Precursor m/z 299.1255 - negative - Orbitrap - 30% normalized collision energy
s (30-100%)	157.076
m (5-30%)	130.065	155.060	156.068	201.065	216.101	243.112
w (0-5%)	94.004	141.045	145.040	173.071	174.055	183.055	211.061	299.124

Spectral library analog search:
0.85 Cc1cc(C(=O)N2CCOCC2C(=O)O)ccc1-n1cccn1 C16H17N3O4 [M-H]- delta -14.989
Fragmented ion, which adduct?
[M-H]-
Candidate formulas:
C11H20ClF3N4 (-0.3 ppm), C19H18F2O (+0.7 ppm), C14H16N6O2 (-2.3 ppm), C11H25FN2O2S2 (-4.6 ppm); 20 CHNOPSFCl formulas within 5 ppm
Which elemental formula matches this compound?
C14H16N6O2
Label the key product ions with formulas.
157.076 C10H9N2-, 156.068 C10H8N2-, 155.060 C10H7N2-
Enter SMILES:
CC1=C(C(=O)OC(C)C)C(c2cccnc2)n2nnnc2N1
